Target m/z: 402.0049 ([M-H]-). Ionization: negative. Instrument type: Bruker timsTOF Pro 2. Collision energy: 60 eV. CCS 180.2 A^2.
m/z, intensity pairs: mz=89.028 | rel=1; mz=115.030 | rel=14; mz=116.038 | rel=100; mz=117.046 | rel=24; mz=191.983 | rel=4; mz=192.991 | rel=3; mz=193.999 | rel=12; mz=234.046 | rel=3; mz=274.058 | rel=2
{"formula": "C14H9ClF3N5O2S", "smiles": "O=S(=O)(Nc1ccc(Cl)c(C(F)(F)F)c1)c1cccc(-n2cnnn2)c1"}
